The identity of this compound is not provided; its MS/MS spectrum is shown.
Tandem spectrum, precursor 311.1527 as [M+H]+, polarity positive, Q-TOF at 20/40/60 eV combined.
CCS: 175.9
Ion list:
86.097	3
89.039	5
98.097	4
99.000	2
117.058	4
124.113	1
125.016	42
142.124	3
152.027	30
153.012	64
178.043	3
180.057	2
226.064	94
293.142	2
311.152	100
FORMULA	C16H23ClN2O2
SMILES	Cc1cc(Cl)ccc1C(=O)NC(CO)CN1CCCCC1
